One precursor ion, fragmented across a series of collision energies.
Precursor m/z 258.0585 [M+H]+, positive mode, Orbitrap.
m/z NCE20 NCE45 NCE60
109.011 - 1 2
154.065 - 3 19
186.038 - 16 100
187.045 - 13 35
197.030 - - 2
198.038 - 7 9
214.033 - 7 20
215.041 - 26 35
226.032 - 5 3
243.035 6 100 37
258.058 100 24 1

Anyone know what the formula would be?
C14H11NO2S
Structure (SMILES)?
COc1cc(-c2nc3ccccc3s2)ccc1O
